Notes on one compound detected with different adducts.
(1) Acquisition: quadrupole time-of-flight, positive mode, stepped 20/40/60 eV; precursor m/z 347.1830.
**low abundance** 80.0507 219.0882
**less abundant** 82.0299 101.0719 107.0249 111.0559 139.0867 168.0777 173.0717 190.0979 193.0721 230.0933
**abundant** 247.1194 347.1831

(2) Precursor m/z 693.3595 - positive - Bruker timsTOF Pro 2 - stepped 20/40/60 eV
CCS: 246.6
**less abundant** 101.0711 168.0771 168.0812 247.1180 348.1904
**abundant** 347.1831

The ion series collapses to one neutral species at 346.1757 from 347.1830 as [M+H]+, 346.1761 from 693.3595 as [2M+H]+.
1. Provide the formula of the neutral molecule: C16H22N6O3
2. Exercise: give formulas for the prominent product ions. from the [M+H]+ precursor, 247.1194 C12H15N4O2+; 193.0721 C8H9N4O2+; 168.0777 C7H10N3O2+; 107.0249 C5H3N2O+; 101.0719 C4H9N2O+
3. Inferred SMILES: CN1CCN(C2CCN(c3c(C#N)c(=O)n(C)c(=O)n3C)CC2)C1=O
